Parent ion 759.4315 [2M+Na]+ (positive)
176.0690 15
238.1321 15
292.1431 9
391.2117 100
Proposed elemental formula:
C21H28N4O2
What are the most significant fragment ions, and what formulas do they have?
292.1431 C16H19N3NaO+, 238.1321 C13H17N3Na+, 176.0690 C8H11NNaO2+
Structure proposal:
CC1CC1C(=O)NCCC(=O)Nc1nc2ccccc2n1C1CCCCC1
Which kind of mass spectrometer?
Bruker timsTOF Pro 2
Collision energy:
60 eV
Collision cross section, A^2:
275.6
